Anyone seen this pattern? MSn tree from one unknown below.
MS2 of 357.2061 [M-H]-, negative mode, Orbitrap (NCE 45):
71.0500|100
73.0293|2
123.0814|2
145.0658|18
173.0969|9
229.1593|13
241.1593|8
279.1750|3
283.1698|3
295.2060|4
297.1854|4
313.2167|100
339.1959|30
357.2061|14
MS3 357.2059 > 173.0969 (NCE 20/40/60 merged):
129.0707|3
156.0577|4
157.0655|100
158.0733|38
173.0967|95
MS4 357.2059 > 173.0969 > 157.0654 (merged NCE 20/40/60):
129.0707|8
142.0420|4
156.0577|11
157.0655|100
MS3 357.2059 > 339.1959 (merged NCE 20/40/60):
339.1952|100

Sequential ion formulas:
C22H29O4- -(C10H16O3)-> C12H13O- -(CH4)-> C11H9O-
C22H29O4- -(H2O)-> C22H27O3-
Assigned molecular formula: C22H30O4. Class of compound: Steroids and steroid derivatives / Androstane steroids. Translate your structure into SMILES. CC12CCC(=O)C=C1C=CC1C2CCC2(C)C1CCC2(O)CCC(=O)O. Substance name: Canrenoic acid.
